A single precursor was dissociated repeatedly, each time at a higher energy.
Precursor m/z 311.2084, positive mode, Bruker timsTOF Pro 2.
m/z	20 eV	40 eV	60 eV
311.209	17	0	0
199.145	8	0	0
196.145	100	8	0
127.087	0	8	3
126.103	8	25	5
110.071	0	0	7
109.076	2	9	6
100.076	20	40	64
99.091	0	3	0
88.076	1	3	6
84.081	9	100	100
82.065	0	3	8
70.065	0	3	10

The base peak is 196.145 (C10H18N3O+) when the collision energy is low and 84.081 (C5H10N+) when it is high.
adduct: [M+H]+
formula: C15H26N4O3
smiles: CC(C)c1nc(CNC(C(=O)N2CCOCC2)C(C)C)no1
name: 3-methyl-1-(morpholin-4-yl)-2-({[5-(propan-2-yl)-1,2,4-oxadiazol-3-yl]methyl}amino)butan-1-one
